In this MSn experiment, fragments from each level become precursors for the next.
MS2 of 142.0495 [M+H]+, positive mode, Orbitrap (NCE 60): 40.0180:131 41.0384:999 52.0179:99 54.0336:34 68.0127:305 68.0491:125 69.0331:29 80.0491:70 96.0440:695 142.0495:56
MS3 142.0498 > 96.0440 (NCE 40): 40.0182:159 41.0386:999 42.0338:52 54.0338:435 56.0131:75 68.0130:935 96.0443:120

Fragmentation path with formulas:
C6H8NO3+ -(CH2O2)-> C5H6NO+
Question: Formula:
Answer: C6H7NO3
Question: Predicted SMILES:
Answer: o1cc(C(=O)O)nc1CC
